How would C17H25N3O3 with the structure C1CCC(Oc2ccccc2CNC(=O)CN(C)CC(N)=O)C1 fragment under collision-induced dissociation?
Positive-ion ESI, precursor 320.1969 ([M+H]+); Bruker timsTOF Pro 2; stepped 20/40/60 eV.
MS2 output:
m/z (Th) | 77.039 | 79.055 | 101.072 | 107.050 | 175.112 | 207.113 | 275.176 | 320.198
rel. int. | 16 | 10 | 18 | 100 | 23 | 21 | 10 | 6
label | C6H5+ | C6H7+ | C4H9N2O+ | C7H7O+ | C12H15O+ | C11H15N2O2+ | C16H23N2O2+ | C17H26N3O3+
CCS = 181.2
